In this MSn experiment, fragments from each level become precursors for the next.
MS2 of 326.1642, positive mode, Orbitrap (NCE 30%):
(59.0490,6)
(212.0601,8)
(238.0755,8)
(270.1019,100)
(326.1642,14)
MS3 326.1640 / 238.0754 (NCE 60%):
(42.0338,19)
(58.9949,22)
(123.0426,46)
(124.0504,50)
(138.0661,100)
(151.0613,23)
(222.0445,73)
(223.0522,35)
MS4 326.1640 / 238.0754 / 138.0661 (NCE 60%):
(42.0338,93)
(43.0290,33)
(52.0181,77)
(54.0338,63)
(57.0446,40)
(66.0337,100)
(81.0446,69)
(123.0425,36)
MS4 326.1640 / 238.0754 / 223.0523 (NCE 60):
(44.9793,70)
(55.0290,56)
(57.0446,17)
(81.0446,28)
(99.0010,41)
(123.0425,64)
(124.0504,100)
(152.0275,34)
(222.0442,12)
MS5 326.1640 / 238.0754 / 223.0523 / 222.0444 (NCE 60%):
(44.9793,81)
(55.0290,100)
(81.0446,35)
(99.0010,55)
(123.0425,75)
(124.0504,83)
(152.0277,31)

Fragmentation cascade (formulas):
C14H24N5O2S+, minus C5H12O gives C9H12N5OS+, minus CH3 gives C8H9N5OS+, minus H gives C8H8N5OS+
What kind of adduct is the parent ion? [M+H]+. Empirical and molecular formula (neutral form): C14H23N5O2S. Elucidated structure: CCC(C)Sc1nnc(-c2cn(C)nc2OC)n1CCOC.
